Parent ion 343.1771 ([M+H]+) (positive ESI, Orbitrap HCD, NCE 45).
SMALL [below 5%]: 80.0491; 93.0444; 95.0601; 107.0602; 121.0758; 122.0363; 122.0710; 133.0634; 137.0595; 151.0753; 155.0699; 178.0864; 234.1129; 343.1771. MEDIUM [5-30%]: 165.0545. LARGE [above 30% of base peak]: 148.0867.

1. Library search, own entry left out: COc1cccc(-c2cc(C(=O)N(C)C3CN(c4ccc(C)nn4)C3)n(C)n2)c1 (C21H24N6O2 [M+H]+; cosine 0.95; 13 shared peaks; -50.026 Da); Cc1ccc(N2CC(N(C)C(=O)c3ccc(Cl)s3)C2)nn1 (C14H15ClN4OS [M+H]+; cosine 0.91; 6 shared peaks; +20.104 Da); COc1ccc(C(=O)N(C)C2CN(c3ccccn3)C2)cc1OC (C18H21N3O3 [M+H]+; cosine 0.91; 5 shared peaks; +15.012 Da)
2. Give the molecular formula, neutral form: C18H22N4O3
3. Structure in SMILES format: COc1cc(OC)cc(C(=O)N(C)C2CN(c3ccc(C)nn3)C2)c1
